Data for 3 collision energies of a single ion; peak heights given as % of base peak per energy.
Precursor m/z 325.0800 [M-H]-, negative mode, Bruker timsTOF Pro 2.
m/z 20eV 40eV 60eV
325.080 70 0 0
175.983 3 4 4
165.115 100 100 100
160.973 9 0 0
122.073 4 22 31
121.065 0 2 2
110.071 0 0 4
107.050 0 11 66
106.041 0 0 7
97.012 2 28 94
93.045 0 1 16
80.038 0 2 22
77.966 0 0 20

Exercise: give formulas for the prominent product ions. 165.115 C8H13N4-, 122.073 C6H8N3-, 97.012 C5H5S-, 93.045 C5H5N2-, 80.038 C4H4N2-, 77.966 NO2S-. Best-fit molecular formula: C13H18N4O2S2. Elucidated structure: [nH]1ccnc1C1CN(S(=O)(=O)c2ccc(C)s2)CCN1C.
